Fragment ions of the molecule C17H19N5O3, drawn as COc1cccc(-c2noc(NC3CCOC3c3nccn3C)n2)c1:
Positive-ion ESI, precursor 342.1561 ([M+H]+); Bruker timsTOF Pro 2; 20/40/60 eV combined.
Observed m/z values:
# HIGH
194.094
# MID
342.157 [C17H20N5O3+]; 176.083 [C9H10N3O+]; 164.083 [C8H10N3O+]; 175.052 [C9H7N2O2+]; 151.088 [C8H11N2O+]; 107.052 [C7H7O+]; 174.067 [C9H8N3O+]; 77.040 [C6H5+]; 95.061 [C5H7N2+]; 149.073 [C8H9N2O+]
# LOW
122.075; 121.077 [C7H9N2+]; 133.077 [C8H9N2+]
Collision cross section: 180.4
